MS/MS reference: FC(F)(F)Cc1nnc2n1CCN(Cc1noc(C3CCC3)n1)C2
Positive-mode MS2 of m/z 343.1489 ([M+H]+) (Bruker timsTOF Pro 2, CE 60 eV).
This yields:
strong (>30%): 171.0735
medium (5-30%): 191.0797 191.0570 178.0570 [C6H7F3N3+] 163.0483 [C6H6F3N2+] 151.0670 124.0563 123.0356 121.0760 [C7H9N2+] 110.0216 96.0247 90.0151
CCS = 174.2
